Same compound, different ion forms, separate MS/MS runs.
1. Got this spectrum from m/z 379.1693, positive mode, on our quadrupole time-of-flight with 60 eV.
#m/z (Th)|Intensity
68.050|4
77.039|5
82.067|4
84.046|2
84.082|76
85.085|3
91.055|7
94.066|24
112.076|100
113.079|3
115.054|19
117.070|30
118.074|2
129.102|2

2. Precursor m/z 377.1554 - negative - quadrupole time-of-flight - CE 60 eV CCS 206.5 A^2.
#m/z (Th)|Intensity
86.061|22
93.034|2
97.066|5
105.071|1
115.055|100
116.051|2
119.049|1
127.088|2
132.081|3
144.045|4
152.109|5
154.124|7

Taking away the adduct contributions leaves 378.1620 from 379.1693 as [M+H]+, 378.1627 from 377.1554 as [M-H]-.
Molecular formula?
C19H26N2O4S
Which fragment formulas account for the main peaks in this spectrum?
from the [M+H]+ precursor, 117.070 C9H9+; 115.054 C9H7+; 112.076 C6H10NO+; 94.066 C6H8N+; 84.082 C5H10N+
Candidate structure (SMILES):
CC(C)C(=O)N1CCC(C(=O)NC2CS(=O)(=O)Cc3ccccc32)CC1
